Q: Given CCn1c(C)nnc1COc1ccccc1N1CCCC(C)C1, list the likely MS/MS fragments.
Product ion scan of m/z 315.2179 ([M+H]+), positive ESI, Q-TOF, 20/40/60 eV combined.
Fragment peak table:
{"ions": {"315.219": 1.00, "204.139": 0.06, "190.123": 0.55, "162.092": 0.08, "148.076": 0.07, "136.076": 0.08, "134.061": 0.03, "125.095": 0.17, "124.088": 0.29, "122.061": 0.07, "120.045": 0.16, "97.064": 0.08, "70.065": 0.02}}
Ion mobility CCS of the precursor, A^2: 174.4
